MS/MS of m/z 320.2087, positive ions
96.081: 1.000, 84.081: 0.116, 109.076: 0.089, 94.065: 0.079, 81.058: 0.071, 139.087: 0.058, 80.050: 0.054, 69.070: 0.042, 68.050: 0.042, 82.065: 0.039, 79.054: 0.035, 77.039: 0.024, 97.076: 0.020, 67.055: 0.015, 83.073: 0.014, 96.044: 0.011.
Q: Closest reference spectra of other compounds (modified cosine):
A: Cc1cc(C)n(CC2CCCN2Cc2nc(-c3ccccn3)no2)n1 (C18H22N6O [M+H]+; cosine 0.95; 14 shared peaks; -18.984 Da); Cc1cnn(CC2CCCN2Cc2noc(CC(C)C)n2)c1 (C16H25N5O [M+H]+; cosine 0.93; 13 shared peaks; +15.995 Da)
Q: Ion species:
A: [M+H]+
Q: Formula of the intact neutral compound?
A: C16H25N5O2
Q: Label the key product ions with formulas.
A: 109.076 C6H9N2+, 96.081 C6H10N+, 94.065 C6H8N+, 84.081 C5H10N+, 81.058 C5H7N+
Q: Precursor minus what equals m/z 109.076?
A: C10H17N3O2
Q: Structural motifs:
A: methoxy, tertiary amine, pyrrolidine, pyrazole
Q: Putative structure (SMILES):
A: COCCc1noc(CN2CCCC2Cn2nc(C)cc2C)n1
Q: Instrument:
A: Bruker timsTOF Pro 2
Q: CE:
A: 60 eV
Q: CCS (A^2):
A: 169.4
